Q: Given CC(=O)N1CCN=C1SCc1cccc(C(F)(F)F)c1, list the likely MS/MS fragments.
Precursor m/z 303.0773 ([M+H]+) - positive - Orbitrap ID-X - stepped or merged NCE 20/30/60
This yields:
109.0444:63[C7H6F+] 159.0414:999[C8H6F3+] 261.0669:750[C11H12F3N2S+] 303.0768:131[C13H14F3N2OS+]
